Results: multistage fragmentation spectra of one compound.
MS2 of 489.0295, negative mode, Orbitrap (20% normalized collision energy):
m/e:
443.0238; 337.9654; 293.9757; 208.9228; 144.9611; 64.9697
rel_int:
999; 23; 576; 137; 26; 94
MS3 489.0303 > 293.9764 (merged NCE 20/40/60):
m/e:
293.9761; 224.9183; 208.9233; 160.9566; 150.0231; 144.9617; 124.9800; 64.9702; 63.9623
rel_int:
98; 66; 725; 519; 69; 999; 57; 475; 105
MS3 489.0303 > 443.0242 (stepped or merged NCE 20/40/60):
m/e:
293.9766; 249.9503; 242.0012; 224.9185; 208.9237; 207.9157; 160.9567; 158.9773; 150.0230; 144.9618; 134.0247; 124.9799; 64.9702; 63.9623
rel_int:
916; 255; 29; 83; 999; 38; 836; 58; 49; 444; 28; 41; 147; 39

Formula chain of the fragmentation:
C19H19Cl2N2O7S- -(C9H9NO4)-> C10H10Cl2NO3S-
C19H19Cl2N2O7S- -(CH2O2)-> C18H17Cl2N2O5S-
adduct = [M+HCOO]-
formula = C18H18Cl2N2O5S
smiles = COc1ccc(NC(=O)c2cc(S(=O)(=O)N3CCOCC3)c(Cl)cc2Cl)cc1
